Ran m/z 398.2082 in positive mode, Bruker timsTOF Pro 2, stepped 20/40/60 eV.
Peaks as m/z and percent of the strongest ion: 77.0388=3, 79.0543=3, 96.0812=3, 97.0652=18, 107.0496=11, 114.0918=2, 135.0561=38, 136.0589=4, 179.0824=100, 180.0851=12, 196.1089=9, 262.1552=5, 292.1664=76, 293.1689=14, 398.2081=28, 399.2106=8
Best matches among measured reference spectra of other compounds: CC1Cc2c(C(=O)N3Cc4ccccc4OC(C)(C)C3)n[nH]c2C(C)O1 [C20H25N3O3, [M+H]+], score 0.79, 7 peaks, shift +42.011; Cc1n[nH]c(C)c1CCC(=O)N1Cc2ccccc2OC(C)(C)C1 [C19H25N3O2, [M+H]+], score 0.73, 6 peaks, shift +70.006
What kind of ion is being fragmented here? [M+H]+
What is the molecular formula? C22H27N3O4
Peak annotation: 292.1664 C15H22N3O3+, 179.0824 C9H11N2O2+, 135.0561 C7H7N2O+
Unsaturation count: 11
Connectivity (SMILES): CC1Cc2c(C(=O)N3Cc4ccccc4OC4(CCOCC4)C3)n[nH]c2C(C)O1
